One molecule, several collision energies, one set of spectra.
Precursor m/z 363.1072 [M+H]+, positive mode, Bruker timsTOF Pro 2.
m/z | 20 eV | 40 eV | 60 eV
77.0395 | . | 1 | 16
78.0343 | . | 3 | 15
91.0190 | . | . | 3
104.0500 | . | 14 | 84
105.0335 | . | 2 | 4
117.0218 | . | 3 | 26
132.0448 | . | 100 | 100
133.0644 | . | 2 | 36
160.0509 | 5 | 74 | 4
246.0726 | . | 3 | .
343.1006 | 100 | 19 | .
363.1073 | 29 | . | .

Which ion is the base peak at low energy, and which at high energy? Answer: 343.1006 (C17H13F2N4O2+) and 132.0448 (C8H6NO+), respectively.
Formula	C17H13F3N4O2
Smiles	Cn1nnc2cc(C(=O)N3CCOc4ccc(C(F)(F)F)cc43)ccc21
